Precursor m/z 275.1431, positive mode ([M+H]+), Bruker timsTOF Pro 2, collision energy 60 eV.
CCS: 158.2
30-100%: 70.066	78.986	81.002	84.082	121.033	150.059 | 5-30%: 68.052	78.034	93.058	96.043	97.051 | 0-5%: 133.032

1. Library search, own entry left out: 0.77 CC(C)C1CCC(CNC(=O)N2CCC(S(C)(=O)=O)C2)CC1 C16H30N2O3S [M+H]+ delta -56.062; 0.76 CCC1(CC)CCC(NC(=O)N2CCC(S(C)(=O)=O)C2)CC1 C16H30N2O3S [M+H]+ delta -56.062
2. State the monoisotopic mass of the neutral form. 274.1351
3. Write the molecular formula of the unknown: C12H22N2O3S
4. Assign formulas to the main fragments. 84.082 C5H10N+, 81.002 CH5O2S+, 70.066 C4H8N+
5. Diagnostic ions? 70.066 = pyrrolinium (proline/pyrrolidine immonium)
6. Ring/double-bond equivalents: 3
7. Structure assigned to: 3-methanesulfonyl-N-(4-methylpent-3-en-1-yl)pyrrolidine-1-carboxamide
8. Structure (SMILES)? CS(=O)(=O)C1CCN(C(=O)NCCC=C(C)C)C1
